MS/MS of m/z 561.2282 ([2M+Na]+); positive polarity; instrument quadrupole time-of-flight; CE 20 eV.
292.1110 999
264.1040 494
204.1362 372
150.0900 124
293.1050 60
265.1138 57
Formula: C12H19N3O2S
Precursor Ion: C24H38N6NaO4S2+
Smiles: CCc1nnsc1C(=O)N(CC)CC1CCOC1
